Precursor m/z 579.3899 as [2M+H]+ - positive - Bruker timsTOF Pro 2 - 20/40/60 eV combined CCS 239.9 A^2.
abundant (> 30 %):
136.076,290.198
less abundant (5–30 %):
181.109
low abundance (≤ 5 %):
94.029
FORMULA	C15H23N5O
GROUPS	amide
NAME	N-{[4-methyl-5-(propan-2-yl)-4H-1,2,4-triazol-3-yl]methyl}-1-(propan-2-yl)-1H-pyrrole-2-carboxamide
SMILES	CC(C)c1nnc(CNC(=O)c2cccn2C(C)C)n1C
